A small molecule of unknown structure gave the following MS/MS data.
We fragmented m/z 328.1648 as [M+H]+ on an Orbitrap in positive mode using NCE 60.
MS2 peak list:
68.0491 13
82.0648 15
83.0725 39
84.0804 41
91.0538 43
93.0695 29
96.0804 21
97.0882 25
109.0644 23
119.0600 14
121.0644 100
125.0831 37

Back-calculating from [M+H]+, 328.1648 - 1.0073 yields a neutral mass of 327.1575 Da.
Within 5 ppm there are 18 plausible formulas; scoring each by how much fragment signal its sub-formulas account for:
C13H22ClN7O +0.3 ppm, 100%
C12H22N7O2P +0.8 ppm, 100%
C18H21N3O3 -2.3 ppm, 100%
C11H18FN9O2 +2.4 ppm, 100%
C11H21N9OS -4.4 ppm, 100%
Rather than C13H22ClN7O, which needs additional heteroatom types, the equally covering C18H21N3O3 is selected (-2.3 ppm, RDBE 10).
Fragments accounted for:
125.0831 C7H11NO+, loss of C11H11N2O2
121.0644 C8H9O+, loss of C10H13N3O2
91.0538 C7H7+, loss of C11H15N3O3
84.0804 C5H10N+, loss of C13H12N2O3; tetrahydropyridinium (piperidine type)
83.0725 C5H9N+, loss of C13H13N2O3
Formula C18H21N3O3 - structure Cc1ccccc1OCC(=O)N1CCCC(Oc2ccncn2)C1.
Chiral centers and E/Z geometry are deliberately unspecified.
